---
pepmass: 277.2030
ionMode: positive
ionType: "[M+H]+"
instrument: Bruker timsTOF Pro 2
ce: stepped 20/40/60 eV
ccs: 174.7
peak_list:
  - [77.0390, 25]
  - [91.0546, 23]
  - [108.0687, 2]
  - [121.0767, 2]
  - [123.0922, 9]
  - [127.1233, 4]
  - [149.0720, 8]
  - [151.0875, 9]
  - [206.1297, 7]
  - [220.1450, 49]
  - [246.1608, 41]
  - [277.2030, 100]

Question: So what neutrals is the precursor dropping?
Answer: CH5N (methylamine) to 246.1608
Question: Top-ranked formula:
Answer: C15H24N4O
Question: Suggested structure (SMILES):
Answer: CC1CN(C(=O)c2cc(CC)nnc2C)CC(C)N1C
